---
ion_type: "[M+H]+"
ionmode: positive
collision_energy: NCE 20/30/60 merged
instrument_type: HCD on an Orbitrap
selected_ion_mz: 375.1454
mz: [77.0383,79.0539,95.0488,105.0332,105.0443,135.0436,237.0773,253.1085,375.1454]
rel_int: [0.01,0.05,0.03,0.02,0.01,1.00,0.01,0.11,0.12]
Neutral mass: 374.1379. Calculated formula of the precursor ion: C21H19N4O3+. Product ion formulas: 253.1085 C14H13N4O+, 135.0436 C8H7O2+, 79.0539 C6H7+. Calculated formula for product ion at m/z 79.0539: C6H7+. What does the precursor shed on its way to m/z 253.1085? C7H6O2. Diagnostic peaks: 135.0436 = methylenedioxybenzyl or methoxybenzoyl. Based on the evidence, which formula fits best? C21H18N4O3. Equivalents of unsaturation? 15. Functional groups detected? benzene ring. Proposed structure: Cc1ccc(-c2ccc3nn(Cc4ccc5c(c4)OCO5)c(=O)n3n2)cc1C.
